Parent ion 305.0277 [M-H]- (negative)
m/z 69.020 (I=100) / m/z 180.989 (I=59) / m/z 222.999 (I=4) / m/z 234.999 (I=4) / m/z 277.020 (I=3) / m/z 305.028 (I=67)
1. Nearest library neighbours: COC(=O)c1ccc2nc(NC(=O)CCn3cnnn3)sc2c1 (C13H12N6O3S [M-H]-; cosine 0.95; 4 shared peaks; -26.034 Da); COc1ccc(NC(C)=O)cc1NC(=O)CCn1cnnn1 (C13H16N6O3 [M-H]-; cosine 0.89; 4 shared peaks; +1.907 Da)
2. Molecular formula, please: C11H10N6OS2
3. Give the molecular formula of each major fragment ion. 234.999 C10H7N2OS2-; 180.989 C7H5N2S2-; 69.020 CHN4-
4. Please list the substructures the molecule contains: amide; thiophene; thiazole
5. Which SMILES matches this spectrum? n1ncn(CCC(=O)Nc2nc(-c3cccs3)cs2)n1
6. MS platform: Orbitrap ID-X
7. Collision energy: NCE 20
